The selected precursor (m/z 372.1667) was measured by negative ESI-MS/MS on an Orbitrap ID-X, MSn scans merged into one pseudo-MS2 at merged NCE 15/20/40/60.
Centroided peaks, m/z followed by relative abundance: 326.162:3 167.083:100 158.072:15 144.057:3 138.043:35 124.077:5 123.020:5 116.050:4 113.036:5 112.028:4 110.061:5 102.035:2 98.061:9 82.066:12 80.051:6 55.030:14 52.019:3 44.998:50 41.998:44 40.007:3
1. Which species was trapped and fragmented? [M+HCOO]-
2. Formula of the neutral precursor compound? C17H21N5O2
3. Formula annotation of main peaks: 167.083 C8H11N2O2-, 138.043 C6H6N2O2-, 41.998 CNO-
4. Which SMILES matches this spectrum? CNC(=O)C1CCCCN1C(=O)Cn1cnc(-c2ccccc2)n1
